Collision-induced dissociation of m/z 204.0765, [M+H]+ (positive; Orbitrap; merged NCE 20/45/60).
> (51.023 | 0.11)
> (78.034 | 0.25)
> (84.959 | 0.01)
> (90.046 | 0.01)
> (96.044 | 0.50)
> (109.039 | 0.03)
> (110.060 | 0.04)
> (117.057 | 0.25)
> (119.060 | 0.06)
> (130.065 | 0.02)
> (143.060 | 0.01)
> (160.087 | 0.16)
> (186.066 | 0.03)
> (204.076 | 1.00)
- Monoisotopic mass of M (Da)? 203.0695
- Possible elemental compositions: C10H9N3O2 (-1.2 ppm), C7H13ClF3N (+1.8 ppm), C5H10ClN7 (+3.0 ppm)
- Write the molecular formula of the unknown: C10H9N3O2
- Give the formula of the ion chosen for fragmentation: C10H10N3O2+
- Assign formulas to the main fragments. 186.066 C10H8N3O+, 160.087 C9H10N3+, 78.034 C5H4N+
- Structure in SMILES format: Cc1c(C(=O)O)cnn1-c1ccccn1
